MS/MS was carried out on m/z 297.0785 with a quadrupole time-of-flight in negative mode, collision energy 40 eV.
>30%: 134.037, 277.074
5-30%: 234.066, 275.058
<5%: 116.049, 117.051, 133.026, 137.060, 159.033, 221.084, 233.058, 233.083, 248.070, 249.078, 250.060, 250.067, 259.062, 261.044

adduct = [M-H]-
candidate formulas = C15H11FN4O2 (-2.8 ppm), C16H15N2O2P (-4.5 ppm), C12H15ClN4O3 (+8.4 ppm); 45 CHNOPSFCl formulas within 10 ppm
formula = C15H11FN4O2
precursor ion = C15H10FN4O2-
smiles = O=C(c1ccnc2[nH]c(O)nc12)N1CCc2cccc(F)c21
